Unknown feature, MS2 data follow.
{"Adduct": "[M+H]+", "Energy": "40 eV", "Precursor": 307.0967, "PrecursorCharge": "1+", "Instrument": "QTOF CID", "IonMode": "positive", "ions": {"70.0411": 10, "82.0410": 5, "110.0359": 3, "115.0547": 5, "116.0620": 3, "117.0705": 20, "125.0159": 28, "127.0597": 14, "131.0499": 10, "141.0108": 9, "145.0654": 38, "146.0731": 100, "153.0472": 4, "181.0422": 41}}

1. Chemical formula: C14H15ClN4O2
2. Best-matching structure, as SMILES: O=C(Cn1ccnn1)NC1CCCOc2c(Cl)cccc21
